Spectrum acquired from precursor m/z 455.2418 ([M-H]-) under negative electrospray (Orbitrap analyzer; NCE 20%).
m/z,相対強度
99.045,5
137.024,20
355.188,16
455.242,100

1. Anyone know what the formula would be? C27H36O6
2. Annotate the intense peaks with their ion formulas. 355.188 C22H27O4-, 137.024 C7H5O3-, 99.045 C5H7O2-
3. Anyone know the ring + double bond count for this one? 10
4. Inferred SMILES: CC=C(C)C(=O)OC1C=C(C)CC(OC(=O)c2ccc(O)cc2)C2C1(C)CCC2(O)C(C)C
5. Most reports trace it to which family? Apiaceae
